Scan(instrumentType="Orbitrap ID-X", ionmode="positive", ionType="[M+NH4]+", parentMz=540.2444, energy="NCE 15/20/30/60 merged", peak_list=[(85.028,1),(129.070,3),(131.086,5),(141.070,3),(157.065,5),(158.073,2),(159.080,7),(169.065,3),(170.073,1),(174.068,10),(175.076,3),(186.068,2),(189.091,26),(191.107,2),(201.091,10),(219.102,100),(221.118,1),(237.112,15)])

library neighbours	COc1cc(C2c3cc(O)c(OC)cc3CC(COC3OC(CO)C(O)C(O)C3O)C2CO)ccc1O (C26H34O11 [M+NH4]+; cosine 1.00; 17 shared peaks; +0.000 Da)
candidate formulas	C30H35ClN2O2S (-0.4 ppm), C26H34O11 (+0.9 ppm), C22H37Cl2FN6OS (-0.9 ppm), C31H27F5N2 (+2.2 ppm), C19H38Cl2F2N6O2S (-3.1 ppm); 192 CHNOPSFCl formulas within 5 ppm
formula	C26H34O11
rdbe	10
np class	Shikimates and Phenylpropanoids; Lignans
name	Isolariciresinol 9'-O-glucoside
smiles	C1c2cc(OC)c(O)cc2C(c2ccc(O)c(OC)c2)C(COC2OC(CO)C(O)C(O)C2O)C1CO
reported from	Sedum sarmentosum, Eucalyptus globulus, Myrsine seguinii and 1 more
